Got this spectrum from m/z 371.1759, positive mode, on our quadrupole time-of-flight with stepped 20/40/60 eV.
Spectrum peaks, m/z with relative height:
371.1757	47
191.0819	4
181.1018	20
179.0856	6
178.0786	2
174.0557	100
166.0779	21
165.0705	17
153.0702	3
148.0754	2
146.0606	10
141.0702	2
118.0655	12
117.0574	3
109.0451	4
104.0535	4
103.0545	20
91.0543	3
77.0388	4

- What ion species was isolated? [M+H]+
- Which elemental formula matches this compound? C24H22N2O2
- Structural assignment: O=C1CCc2cc(C(=O)NCC(c3ccccc3)c3ccccc3)ccc2N1
